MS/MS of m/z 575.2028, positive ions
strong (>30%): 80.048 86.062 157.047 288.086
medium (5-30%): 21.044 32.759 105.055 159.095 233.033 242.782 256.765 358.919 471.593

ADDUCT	[2M+H]+
NEUTRAL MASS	287.0969
FORMULA	C13H15F2NO4
PRECURSOR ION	C26H31F4N2O8+
RDBE	6
SMILES	c1cc(CC(=O)NCC(C)C(=O)O)ccc1OC(F)F
INSTRUMENT	Bruker timsTOF Pro 2
COLLISION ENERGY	60 eV
CCS	220.5
